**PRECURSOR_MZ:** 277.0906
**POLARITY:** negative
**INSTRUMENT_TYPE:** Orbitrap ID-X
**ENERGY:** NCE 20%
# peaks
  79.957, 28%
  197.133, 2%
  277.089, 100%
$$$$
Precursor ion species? [M-H]-. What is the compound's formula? C15H18O3S. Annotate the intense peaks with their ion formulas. 79.957 O3S-. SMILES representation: Cc1cc(S(=O)(=O)O)c2c(C)ccc(C(C)C)cc1-2. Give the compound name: Gualenic acid.
